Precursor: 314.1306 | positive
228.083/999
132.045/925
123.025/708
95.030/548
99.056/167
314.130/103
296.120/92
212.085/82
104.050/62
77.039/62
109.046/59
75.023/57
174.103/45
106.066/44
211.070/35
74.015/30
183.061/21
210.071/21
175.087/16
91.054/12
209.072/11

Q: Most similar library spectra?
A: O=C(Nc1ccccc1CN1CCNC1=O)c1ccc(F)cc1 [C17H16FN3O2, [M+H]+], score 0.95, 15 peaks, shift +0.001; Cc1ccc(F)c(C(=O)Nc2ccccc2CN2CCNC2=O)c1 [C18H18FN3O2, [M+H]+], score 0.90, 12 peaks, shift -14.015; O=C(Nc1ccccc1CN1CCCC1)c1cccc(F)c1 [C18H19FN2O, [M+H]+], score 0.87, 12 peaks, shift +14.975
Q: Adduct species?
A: [M+H]+
Q: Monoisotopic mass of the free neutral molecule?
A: 313.1227
Q: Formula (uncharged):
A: C17H16FN3O2
Q: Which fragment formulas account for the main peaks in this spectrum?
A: 296.120 C17H15FN3O+, 228.083 C14H11FNO+, 123.025 C7H4FO+, 109.046 C7H6F+, 99.056 C4H7N2O+, 95.030 C6H4F+, 77.039 C6H5+, 75.023 C6H3+
Q: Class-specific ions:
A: 109.046 = fluorobenzyl; 77.039 = phenyl
Q: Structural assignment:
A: O=C(Nc1ccccc1CN1CCNC1=O)c1cccc(F)c1
Q: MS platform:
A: Bruker timsTOF Pro 2
Q: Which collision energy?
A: 20/40/60 eV combined
Q: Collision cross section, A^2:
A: 171.6
